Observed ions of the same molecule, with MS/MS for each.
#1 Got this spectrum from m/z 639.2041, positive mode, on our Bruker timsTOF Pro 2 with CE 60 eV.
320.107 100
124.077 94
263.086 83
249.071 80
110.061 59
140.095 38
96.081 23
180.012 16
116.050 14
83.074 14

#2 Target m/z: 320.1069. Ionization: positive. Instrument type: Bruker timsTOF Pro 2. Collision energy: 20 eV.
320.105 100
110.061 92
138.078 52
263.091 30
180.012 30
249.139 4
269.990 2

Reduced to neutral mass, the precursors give 319.0984 from 639.2041 as [2M+H]+, 319.0996 from 320.1069 as [M+H]+.
Q: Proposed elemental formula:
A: C15H17N3O3S
Q: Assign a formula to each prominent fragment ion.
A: from the [M+H]+ precursor, 180.012 C8H6NO2S+, 138.078 C7H10N2O+, 110.061 C6H8NO+
Q: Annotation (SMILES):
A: Cc1cc(S(=O)(=O)N2CCCC3C(=O)NCC32)ccc1C#N
Q: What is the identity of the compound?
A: 4-{[(4aR,7aS)-5-oxo-octahydro-1H-pyrrolo[3,4-b]pyridin-1-yl]sulfonyl}-2-methylbenzonitrile
